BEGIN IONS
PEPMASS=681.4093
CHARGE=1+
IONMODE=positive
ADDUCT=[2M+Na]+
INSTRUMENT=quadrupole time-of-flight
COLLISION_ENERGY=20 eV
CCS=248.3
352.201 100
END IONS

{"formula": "C19H27N3O2", "precursor_ion": "C38H54N6NaO4+", "fragments": "352.201 C19H27N3NaO2+"}
